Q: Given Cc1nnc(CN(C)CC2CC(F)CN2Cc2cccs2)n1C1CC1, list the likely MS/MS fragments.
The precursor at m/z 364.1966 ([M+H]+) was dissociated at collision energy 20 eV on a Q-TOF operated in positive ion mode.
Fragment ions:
m/e          rel. int. %  assignment
364.197      100          C18H27FN5S+
241.117      52           C12H18FN2S+
198.075      31           C10H13FNS+
220.091      17
221.108      11
97.011       4            C5H5S+
154.069      4            C8H12NS+
145.114      3            C7H14FN2+
